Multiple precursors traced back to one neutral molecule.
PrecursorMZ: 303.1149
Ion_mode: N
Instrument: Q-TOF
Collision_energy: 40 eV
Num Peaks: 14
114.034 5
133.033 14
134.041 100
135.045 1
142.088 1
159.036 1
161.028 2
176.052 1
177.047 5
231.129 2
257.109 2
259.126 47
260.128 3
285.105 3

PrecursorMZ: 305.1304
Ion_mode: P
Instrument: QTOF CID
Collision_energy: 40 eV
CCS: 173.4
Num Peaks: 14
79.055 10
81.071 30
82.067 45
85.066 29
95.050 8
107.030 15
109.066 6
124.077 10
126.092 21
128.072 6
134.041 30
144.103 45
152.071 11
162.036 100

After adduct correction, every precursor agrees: 304.1222 from 303.1149 as [M-H]-, 304.1231 from 305.1304 as [M+H]+.
Top-ranked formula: C16H17FN2O3. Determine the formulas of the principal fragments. from the [M-H]- precursor, 259.126 C15H16FN2O-, 177.047 C9H6FN2O-, 134.041 C8H5FN-, 133.033 C8H4FN-, 114.034 C8H4N-. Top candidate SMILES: C1CC(CC(=O)O)CCN1C(=O)c1cc2c(F)cccc2[nH]1.
